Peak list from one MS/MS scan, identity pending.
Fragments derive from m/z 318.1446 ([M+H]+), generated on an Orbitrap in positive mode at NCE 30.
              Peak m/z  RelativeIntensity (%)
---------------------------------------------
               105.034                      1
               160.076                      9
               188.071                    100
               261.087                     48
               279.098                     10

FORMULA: C16H19N3O4
SMILES: c1(C(=O)N2CCOC(C(N)=O)C2)ccc(C(=O)NC2CC2)cc1
